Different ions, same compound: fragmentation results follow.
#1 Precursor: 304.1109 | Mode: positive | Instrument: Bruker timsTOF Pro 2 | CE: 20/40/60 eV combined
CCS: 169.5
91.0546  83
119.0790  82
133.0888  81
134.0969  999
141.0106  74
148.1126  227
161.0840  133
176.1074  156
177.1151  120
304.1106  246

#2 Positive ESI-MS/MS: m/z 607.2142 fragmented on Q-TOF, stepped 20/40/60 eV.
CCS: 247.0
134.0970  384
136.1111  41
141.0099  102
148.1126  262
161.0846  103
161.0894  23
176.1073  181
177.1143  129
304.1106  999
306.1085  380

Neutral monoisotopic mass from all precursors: 303.1036 from 304.1109 as [M+H]+; 303.1035 from 607.2142 as [2M+H]+.
1. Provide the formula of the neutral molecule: C17H18ClNO2
2. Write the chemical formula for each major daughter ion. from the [2M+H]+ precursor, 304.1106 C17H19ClNO2+, 176.1073 C11H14NO+, 148.1126 C10H14N+, 141.0099 C7H6ClO+, 134.0970 C9H12N+
3. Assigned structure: Cc1cc(C)c(NC(=O)COc2ccccc2Cl)c(C)c1
